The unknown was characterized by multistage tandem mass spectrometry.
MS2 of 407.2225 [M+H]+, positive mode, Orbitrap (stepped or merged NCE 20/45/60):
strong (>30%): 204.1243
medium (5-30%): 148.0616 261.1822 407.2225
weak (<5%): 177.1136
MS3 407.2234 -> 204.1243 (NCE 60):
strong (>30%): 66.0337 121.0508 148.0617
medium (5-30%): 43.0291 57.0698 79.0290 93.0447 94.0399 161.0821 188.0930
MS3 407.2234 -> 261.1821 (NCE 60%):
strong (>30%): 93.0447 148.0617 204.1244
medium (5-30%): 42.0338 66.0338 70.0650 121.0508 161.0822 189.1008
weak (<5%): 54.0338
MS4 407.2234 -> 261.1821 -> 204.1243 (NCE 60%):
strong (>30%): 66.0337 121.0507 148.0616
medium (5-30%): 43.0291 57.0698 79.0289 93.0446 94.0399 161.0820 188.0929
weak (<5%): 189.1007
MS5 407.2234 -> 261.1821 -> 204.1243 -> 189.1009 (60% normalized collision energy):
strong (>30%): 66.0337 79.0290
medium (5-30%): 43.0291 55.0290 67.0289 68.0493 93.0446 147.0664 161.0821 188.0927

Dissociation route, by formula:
C19H31N6O2S+ -(C9H17NO2S)-> C10H14N5+
C19H31N6O2S+ -(C6H10O2S)-> C13H21N6+ -(C3H7N)-> C10H14N5+ -(CH3)-> C9H11N5+
1. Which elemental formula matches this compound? C19H30N6O2S
2. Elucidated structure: CN(C1CN(c2ccc3nnc(C(C)(C)C)n3n2)C1)S(=O)(=O)C1CCCCC1
